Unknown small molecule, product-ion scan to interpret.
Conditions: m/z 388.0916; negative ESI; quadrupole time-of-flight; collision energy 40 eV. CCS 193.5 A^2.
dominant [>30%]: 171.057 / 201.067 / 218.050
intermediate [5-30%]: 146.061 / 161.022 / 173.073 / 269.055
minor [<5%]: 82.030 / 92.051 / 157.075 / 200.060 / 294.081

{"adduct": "[M-H]-", "formula": "C19H14F3N3O3", "name": "N-{[4-(difluoromethoxy)-3-fluorophenyl]methyl}-6-oxo-1-phenyl-1,6-dihydropyridazine-3-carboxamide", "smiles": "O=C(NCc1ccc(OC(F)F)c(F)c1)c1ccc(=O)n(-c2ccccc2)n1"}
